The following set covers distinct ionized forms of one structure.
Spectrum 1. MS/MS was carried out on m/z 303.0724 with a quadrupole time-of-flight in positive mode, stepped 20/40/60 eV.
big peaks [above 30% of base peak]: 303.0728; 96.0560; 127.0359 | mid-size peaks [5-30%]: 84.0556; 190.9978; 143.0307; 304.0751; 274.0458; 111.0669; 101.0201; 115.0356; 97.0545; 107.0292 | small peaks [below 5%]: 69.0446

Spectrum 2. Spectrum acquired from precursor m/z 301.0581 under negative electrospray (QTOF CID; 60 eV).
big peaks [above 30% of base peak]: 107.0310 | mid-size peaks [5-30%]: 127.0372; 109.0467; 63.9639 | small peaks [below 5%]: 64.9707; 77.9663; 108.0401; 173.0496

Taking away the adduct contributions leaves 302.0651 from 303.0724 as [M+H]+, 302.0654 from 301.0581 as [M-H]-.
formula: C11H12F2N4O2S
fragments: from the [M+H]+ precursor, 190.9978 C7H5F2O2S+; 127.0359 C7H5F2+; 111.0669 C4H7N4+; 96.0560 C4H6N3+; 84.0556 C3H6N3+
smiles: Cc1cc(S(=O)(=O)NCc2nncn2C)c(F)cc1F
name: 2,4-difluoro-5-methyl-N-[(4-methyl-4H-1,2,4-triazol-3-yl)methyl]benzene-1-sulfonamide
